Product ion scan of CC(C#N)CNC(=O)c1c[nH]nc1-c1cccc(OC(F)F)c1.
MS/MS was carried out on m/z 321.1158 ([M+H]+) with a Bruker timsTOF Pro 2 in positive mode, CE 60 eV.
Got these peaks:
```
114.037,999;
170.048,784;
142.054,584;
141.045,290;
187.051,184 (C10H7N2O2+);
169.040,115 (C10H5N2O+);
160.040,75;
104.050,74;
237.047,50 (C11H7F2N2O2+);
143.036,43 (C7H3N4+);
189.047,41;
129.045,40;
88.031,39;
134.041,36;
130.029,35;
113.039,35;
132.045,34;
95.029,34 (C6H4F+);
162.035,32;
210.037,29
```
CCS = 174.5
